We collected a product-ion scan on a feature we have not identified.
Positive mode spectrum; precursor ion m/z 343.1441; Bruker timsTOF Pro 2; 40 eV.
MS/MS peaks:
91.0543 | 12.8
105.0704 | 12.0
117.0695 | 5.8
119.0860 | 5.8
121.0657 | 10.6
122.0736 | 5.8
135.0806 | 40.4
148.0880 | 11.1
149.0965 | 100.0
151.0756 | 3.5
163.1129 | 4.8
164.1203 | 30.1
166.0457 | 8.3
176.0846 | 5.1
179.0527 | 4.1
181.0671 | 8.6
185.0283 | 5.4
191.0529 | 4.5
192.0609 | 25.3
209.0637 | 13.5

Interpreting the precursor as [M+NH4]+ gives M = 343.1441 - 18.0338, i.e. 325.1103 Da.
56 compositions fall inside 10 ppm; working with C14H19N3O4S (+2.0 ppm; RDBE 7).
Proposed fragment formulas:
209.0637 C11H13O2S+, loss of C3H10N4O2
149.0965 C10H13O+, loss of C4H10N4O3S
121.0657 C8H9O+, loss of C6H14N4O3S
105.0704 C8H9+, loss of C6H14N4O4S
91.0543 C7H7+, loss of C7H16N4O4S; benzyl/tropylium
Substructures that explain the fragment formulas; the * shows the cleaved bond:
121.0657 *c1cc(C)c(OC)cc1*
We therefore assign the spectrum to COc1cc(C(C)C)c(S(=O)(=O)Nc2nonc2C)cc1C, a compound of formula C14H19N3O4S.
Isomeric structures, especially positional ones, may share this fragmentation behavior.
